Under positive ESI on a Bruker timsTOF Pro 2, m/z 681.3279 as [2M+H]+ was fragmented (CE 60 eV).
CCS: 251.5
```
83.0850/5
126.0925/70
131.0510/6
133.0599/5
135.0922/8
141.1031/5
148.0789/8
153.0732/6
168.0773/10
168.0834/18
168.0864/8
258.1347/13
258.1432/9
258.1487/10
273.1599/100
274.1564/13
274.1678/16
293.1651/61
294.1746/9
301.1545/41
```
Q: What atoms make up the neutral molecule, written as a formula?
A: C17H22F2N2O3
Q: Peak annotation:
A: 301.1545 C17H21N2O3+; 273.1599 C16H21N2O2+; 258.1487 C16H20NO2+; 141.1031 C7H13N2O+; 126.0925 C7H12NO+
Q: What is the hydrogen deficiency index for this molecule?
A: 7
Q: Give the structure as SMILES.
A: CCOc1ccccc1C(F)(F)C(=O)N1CCCC(CC(N)=O)C1
